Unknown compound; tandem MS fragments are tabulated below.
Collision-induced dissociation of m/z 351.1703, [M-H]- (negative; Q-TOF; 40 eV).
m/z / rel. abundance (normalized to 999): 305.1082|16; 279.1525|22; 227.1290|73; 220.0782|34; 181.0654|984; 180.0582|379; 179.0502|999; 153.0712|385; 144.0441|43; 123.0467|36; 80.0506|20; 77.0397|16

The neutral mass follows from [M-H]- as 351.1703 + 1.0073 = 352.1776 Da.
Accurate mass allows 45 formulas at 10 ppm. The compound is C21H24N2O3 (-3.2 ppm, 11 rings plus double bonds).
Fragments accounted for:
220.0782 C15H10NO-, loss of C6H13NO2
181.0654 C13H9O-, loss of C8H14N2O2
180.0582 C13H8O-, loss of C8H15N2O2
179.0502 C13H7O-, loss of C8H16N2O2
153.0712 C12H9-, loss of C9H14N2O3
144.0441 C9H6NO-, loss of C12H17NO2
123.0467 C7H7O2-, loss of C14H16N2O
These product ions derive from CN(C)CC1CCN(C(=O)c2ccccc2-c2ccccc2C(=O)O)C1, molecular formula C21H24N2O3.
